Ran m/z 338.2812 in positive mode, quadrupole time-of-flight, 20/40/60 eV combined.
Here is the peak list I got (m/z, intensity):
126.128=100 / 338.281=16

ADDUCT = [M+H]+
NEUTRAL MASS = 337.2729
FORMULA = C19H35N3O2
FRAGMENTS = 126.128 C8H16N+
GROUPS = amide, tertiary amine, piperidine, morpholine
SMILES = CC(C)(C(=O)N1CCCC(CN2CCOCC2)C1)N1CCCCC1
